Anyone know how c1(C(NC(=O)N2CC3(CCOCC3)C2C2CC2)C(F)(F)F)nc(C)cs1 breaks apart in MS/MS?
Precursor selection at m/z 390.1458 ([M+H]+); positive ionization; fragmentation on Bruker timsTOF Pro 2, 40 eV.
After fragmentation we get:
LESS ABUNDANT, 5 to 30%: 182.005,197.035 [C6H8F3N2S+],225.012. ABUNDANT, over 30%: 180.009 [C6H5F3NS+],223.015 [C7H6F3N2OS+].
Ion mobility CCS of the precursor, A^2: 184.6
